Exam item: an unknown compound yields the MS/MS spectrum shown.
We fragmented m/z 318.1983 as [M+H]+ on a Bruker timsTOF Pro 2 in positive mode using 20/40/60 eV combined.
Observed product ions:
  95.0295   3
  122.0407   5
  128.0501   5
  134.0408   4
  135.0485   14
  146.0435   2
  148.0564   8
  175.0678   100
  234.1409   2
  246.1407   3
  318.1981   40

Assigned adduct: [M+H]+. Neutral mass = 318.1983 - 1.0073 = 317.1910 Da.
At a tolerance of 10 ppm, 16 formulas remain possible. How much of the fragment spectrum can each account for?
C18H24FN3O +2.2 ppm, 99%
C21H23N3 +5.8 ppm, 7%
C11H21F2N9 +7.0 ppm, 19%
C13H27N5O2S +7.8 ppm, 25%
Only C18H24FN3O explains m/z 95.0295, assigning it to C6H4F+; C13H27N5O2S does not.
Best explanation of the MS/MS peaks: C18H24FN3O (+2.2 ppm, RDBE 8).
Subformula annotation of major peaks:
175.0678 C10H8FN2+, loss of C8H17NO
95.0295 C6H4F+, loss of C12H21N3O
Correct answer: CC(C)N(Cc1ccn(-c2ccccc2F)n1)C1CCOCC1 with formula C18H24FN3O
